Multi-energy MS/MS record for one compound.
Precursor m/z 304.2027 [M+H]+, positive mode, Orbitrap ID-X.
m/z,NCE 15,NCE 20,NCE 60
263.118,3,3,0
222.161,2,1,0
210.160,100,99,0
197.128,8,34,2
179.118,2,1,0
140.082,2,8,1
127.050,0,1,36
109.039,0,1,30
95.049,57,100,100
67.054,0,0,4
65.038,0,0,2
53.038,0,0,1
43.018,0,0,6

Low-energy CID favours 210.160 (C11H20N3O+), whereas high-energy CID favours 95.049 (C6H7O+).
{"fragments": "210.160 C11H20N3O+; 109.039 C5H5N2O+; 95.049 C6H7O+", "formula": "C17H25N3O2", "smiles": "O=C(c1cc(C)n(C(CC)CC)n1)N(C)Cc1ccc(C)o1"}
